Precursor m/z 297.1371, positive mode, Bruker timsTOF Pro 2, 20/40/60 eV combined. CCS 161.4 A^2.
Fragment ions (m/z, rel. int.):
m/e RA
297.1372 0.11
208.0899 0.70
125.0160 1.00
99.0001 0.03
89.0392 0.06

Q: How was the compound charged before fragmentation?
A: [M+H]+
Q: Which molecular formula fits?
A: C15H21ClN2O2
Q: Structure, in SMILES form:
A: CN(CC(=O)O)C1CCN(Cc2ccccc2Cl)CC1
